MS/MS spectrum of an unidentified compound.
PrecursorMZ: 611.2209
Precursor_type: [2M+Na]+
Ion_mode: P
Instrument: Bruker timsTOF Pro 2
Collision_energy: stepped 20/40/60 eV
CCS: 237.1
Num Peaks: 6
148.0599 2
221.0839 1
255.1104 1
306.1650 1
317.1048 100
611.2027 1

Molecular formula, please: C13H18N4O2S. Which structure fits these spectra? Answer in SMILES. CCN(c1ccncc1)S(=O)(=O)c1cn(C(C)C)cn1. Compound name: N-ethyl-1-(propan-2-yl)-N-(pyridin-4-yl)-1H-imidazole-4-sulfonamide.
